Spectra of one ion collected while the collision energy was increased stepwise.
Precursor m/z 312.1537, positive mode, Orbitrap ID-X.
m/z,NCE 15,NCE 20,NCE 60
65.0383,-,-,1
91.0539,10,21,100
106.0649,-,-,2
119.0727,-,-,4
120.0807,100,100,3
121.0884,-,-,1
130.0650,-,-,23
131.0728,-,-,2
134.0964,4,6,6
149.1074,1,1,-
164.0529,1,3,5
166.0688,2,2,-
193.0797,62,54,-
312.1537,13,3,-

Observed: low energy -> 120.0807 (C8H10N+) base peak; high energy -> 91.0539 (C7H7+) base peak.
{"adduct": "[M+H]+", "fragments": "193.0797 C10H13N2S+, 130.0650 C9H8N+, 120.0807 C8H10N+, 91.0539 C7H7+", "formula": "C18H21N3S", "smiles": "CCc1ccccc1N1CN(Cc2ccccc2)CNC1=S", "name": "5-benzyl-1-(2-ethylphenyl)-1,3,5-triazinane-2-thione"}
